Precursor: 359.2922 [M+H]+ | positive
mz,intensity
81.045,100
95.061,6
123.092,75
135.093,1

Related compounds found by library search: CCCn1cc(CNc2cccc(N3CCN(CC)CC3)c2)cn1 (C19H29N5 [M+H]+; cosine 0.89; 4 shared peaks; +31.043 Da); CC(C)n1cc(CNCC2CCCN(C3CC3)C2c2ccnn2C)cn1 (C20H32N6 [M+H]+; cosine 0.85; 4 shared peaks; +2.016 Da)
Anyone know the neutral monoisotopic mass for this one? 358.2845
Possible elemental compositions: C20H34N6 (+1.2 ppm), C19H39ClN4 (-3.9 ppm), C24H38O2 (-6.3 ppm), C17H38N6S (-8.2 ppm); 9 CHNOPSFCl formulas within 10 ppm
Molecular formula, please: C20H34N6
Note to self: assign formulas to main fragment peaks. 123.092 C7H11N2+, 95.061 C5H7N2+, 81.045 C4H5N2+
What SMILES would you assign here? CCN1CCCC(CN(C)Cc2nccn2C(C)C)C1c1cnn(C)c1
MS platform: Bruker timsTOF Pro 2
Which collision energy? 60 eV
Collision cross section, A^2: 189.2
